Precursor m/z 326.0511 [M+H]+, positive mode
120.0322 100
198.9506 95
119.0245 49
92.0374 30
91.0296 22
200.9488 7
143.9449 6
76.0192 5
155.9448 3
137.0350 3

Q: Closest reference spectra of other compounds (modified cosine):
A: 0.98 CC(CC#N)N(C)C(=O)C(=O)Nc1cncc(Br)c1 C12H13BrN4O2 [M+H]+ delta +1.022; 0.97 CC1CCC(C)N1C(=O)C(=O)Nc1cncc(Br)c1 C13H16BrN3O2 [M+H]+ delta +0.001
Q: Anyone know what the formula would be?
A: C13H16BrN3O2
Q: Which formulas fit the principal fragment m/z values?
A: 198.9506 C6H4BrN2O+, 120.0322 C6H4N2O+, 119.0245 C6H3N2O+, 92.0374 C5H4N2+, 91.0296 C5H3N2+
Q: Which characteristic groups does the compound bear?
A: amide, pyridine, aryl bromide
Q: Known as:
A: N'-(5-bromopyridin-3-yl)-N-ethyl-N-(2-methylprop-2-en-1-yl)ethanediamide
Q: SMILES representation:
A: Brc1cncc(NC(=O)C(=O)N(CC)CC(=C)C)c1
Q: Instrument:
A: Bruker timsTOF Pro 2
Q: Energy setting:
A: 60 eV
